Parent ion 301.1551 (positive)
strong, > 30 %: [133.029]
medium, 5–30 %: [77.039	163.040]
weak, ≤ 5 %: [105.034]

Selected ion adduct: [M+H]+. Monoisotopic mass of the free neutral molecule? 300.1474. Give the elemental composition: C17H20N2O3. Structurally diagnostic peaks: 105.034 = benzoyl, 77.039 = phenyl. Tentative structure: C#CCCN1CCN(C(=O)c2ccc3c(c2)COCO3)CC1. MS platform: Bruker timsTOF Pro 2. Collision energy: 40 eV. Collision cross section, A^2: 176.3.
